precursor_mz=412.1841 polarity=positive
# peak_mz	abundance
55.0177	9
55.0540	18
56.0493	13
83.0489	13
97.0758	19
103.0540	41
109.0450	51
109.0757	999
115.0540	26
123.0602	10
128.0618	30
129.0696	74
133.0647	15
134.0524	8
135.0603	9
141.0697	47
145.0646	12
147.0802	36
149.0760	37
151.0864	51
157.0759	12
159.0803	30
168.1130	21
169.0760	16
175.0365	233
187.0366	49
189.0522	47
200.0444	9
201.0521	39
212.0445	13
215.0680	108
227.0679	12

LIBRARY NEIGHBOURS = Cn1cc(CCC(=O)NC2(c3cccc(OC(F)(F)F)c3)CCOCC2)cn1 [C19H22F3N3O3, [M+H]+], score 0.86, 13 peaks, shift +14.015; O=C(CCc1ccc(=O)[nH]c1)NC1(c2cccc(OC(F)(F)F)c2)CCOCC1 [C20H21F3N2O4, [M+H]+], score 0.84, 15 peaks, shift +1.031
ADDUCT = [M+H]+
CANDIDATE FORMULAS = C20H24F3N3O3 (-0.4 ppm), C15H30N3O8P (-0.6 ppm), C17H34ClN3O2S2 (-3.1 ppm), C17H33NO6S2 (+4.6 ppm), C10H25F4N9O2S (-4.8 ppm); 57 CHNOPSFCl formulas within 5 ppm
FORMULA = C20H24F3N3O3
FRAGMENTS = 215.0680 C11H10F3O+, 189.0522 C9H8F3O+, 187.0366 C9H6F3O+, 175.0365 C8H6F3O+, 151.0864 C8H11N2O+, 141.0697 C11H9+, 129.0696 C10H9+, 109.0757 C6H9N2+
SMILES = Cc1c(CCC(=O)NC2(c3cccc(OC(F)(F)F)c3)CCOCC2)cnn1C
INSTRUMENT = Orbitrap ID-X
COLLISION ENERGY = NCE 60
